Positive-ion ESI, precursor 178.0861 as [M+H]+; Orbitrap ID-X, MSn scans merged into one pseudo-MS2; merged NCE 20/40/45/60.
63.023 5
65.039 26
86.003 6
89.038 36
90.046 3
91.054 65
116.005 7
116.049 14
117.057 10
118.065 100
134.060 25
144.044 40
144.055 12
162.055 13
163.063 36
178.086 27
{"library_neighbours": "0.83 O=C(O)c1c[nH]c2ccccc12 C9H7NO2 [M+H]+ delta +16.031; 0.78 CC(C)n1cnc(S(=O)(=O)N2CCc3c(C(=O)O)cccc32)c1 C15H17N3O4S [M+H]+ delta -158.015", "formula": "C10H11NO2", "neutral_losses": "CH3 (a methyl radical) to 163.063", "groups": "carboxylic acid, aniline nitrogen, benzene ring", "smiles": "CN1CCc2cc(C(=O)O)ccc21"}
